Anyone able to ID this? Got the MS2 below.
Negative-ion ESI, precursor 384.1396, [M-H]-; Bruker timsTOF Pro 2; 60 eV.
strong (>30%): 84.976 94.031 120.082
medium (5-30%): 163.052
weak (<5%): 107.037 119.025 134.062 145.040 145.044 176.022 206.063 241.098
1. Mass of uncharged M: 385.1460
2. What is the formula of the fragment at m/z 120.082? C8H10N-
3. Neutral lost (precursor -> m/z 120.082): C12H12N2O3S
4. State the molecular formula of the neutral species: C20H23N3O3S
5. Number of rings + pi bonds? 11
6. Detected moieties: amide, thioether, benzene ring, pyridine
7. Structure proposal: CCOc1ncccc1C(=O)N1CSCC1C(=O)Nc1ccc(C)c(C)c1
